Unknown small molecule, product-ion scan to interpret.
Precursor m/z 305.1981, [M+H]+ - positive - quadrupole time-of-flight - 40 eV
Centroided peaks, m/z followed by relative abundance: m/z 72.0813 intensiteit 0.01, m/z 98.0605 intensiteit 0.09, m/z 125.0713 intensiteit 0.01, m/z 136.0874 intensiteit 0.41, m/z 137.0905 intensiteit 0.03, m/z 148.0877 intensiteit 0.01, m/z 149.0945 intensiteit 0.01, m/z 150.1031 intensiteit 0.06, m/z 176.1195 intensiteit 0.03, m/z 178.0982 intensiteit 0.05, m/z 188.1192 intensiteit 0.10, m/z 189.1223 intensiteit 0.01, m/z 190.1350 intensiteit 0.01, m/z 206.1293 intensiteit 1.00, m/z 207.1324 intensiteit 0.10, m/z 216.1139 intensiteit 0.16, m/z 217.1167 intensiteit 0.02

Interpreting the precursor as [M+H]+ gives M = 305.1981 - 1.0073, i.e. 304.1908 Da.
Formula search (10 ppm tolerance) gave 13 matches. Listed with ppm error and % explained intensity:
C14H29N2O3P -2.5 ppm, 94%
C16H24N4O2 +3.0 ppm, 92%
C15H29ClN2O2 -3.1 ppm, 91%
C9H21FN10O +8.0 ppm, 92%
Result: C16H24N4O2 (+3.0 ppm, RDBE 7). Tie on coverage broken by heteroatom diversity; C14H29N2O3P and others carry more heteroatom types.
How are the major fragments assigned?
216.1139 C12H14N3O+, loss of C4H11NO
206.1293 C11H16N3O+, loss of C5H9NO
188.1192 C11H14N3+, loss of C5H11NO2
178.0982 C9H12N3O+, loss of C7H13NO
150.1031 C8H12N3+, loss of C8H13NO2
136.0874 C7H10N3+, loss of C9H15NO2
98.0605 C5H8NO+, loss of C11H17N3O
The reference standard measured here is 1-(4,5-dimethylpyrimidin-2-yl)-3-(pyrrolidine-1-carbonyl)piperidin-3-ol, C16H24N4O2, Cc1cnc(N2CCCC(O)(C(=O)N3CCCC3)C2)nc1C.
